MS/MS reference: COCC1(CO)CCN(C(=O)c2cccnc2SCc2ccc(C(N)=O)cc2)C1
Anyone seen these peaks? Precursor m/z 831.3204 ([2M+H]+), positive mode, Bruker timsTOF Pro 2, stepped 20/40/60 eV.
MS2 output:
134.060: 48 C8H8NO+ | 135.043: 41 C8H7O2+ | 254.024: 25 | 271.054: 52 C14H11N2O2S+ | 272.038: 335 | 281.094: 56 | 416.164: 1000 C21H26N3O4S+.
CCS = 285.3
